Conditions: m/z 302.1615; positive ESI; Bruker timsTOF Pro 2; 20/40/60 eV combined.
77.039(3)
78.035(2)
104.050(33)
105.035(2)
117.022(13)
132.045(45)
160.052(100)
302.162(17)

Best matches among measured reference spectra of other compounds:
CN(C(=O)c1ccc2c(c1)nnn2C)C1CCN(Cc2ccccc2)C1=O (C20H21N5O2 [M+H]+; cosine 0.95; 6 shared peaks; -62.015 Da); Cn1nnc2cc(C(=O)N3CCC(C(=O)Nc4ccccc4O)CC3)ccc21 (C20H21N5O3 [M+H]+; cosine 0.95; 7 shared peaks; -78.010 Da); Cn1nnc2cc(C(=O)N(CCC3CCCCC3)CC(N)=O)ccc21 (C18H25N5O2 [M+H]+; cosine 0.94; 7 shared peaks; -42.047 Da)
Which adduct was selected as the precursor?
[M+H]+
Neutral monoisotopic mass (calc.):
301.1539
Elemental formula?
C15H19N5O2
Key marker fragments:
105.035 = benzoyl, 77.039 = phenyl
Substructures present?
amide, lactam, benzene ring
Predicted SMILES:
CCN1CCCN(C(=O)c2ccc3c(c2)nnn3C)CC1=O
